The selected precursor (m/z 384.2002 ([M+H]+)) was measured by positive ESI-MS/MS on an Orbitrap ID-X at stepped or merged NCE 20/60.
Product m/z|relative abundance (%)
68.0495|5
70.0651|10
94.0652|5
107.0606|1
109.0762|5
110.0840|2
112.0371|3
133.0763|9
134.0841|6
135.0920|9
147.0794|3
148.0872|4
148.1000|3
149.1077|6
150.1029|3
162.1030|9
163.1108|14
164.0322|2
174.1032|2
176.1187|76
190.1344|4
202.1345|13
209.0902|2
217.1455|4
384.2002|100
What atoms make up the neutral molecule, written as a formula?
C18H24F3N5O
Can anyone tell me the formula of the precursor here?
C18H25F3N5O+
Major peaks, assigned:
176.1187 C10H14N3+, 162.1030 C9H12N3+, 70.0651 C4H8N+
Functional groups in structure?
lactam; tertiary amine; piperazine; pyrimidine; trifluoromethyl
Molecule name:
3-[4-(2-cyclopropyl-6-methylpyrimidin-4-yl)piperazin-1-yl]-1-(2,2,2-trifluoroethyl)pyrrolidin-2-one
Top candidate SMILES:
C1CC1c1nc(C)cc(N2CCN(C3CCN(CC(F)(F)F)C3=O)CC2)n1
